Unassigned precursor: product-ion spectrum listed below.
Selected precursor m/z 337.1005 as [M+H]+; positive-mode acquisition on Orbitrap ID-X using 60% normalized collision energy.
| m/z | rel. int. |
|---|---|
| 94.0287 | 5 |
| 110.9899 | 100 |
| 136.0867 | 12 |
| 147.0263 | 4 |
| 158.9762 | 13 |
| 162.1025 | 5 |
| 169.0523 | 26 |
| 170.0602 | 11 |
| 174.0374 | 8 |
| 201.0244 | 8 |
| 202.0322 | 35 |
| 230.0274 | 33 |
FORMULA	C19H16N2O2S
SMILES	Cc1cccc(NC(=O)c2cccc(NC(=O)c3cccs3)c2)c1
